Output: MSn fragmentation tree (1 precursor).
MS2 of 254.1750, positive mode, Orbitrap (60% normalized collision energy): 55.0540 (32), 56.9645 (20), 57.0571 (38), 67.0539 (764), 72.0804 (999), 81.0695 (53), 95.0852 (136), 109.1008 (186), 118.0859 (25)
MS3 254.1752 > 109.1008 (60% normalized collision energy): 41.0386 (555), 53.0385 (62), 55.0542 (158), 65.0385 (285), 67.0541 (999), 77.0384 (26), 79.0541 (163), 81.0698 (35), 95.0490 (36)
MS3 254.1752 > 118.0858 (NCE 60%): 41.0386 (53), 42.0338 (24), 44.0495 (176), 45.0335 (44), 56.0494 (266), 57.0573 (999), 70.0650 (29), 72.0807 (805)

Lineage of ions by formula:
C14H24NO3+ -(C6H11NO3)-> C8H13+
C14H24NO3+ -(C9H12O)-> C5H12NO2+
{"adduct": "[M+H]+", "formula": "C14H23NO3", "smiles": "CCC(C(=O)O)N(C)C(=O)CC1CC2CCC1C2"}
